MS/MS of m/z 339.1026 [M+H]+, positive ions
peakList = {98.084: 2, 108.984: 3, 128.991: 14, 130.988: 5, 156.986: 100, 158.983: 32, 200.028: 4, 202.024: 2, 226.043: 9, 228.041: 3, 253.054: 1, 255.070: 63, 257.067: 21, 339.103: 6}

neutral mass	338.0946
formula	C15H16ClFN4O2
smiles	Cc1nc(CN2CCN(C(=O)c3c(F)cccc3Cl)CC2)no1
instrument	Bruker timsTOF Pro 2
collision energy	20/40/60 eV combined
ccs	178.0
